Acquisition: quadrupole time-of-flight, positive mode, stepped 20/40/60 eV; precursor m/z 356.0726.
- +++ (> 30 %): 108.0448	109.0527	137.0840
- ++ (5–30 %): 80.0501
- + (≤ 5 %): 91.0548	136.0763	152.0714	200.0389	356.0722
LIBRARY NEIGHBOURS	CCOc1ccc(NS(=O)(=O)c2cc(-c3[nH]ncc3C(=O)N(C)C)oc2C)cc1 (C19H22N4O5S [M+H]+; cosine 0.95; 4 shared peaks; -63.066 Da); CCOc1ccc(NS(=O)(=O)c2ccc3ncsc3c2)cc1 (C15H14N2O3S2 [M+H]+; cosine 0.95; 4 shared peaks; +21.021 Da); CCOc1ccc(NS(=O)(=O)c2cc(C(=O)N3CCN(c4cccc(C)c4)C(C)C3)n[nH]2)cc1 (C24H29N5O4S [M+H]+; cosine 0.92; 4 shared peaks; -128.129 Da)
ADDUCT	[M+H]+
FORMULA	C16H18ClNO4S
NAME	5-chloro-2-ethoxy-N-(2-ethoxyphenyl)benzene-1-sulfonamide
SMILES	CCOc1ccccc1NS(=O)(=O)c1cc(Cl)ccc1OCC
